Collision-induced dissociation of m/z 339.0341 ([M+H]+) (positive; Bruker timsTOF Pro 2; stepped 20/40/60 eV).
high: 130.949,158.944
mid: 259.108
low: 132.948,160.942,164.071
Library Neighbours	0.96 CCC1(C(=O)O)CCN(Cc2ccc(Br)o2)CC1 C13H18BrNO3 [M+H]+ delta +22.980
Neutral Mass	338.0266
Formula	C14H15BrN2O3
Fragments	259.108 C14H15N2O3+; 158.944 C5H4BrO+; 130.949 C4H4Br+
Groups	amide, tertiary amine, piperazine, furan, aryl bromide
Smiles	c1(Br)ccc(CN2CCN(C(=O)c3ccoc3)CC2)o1
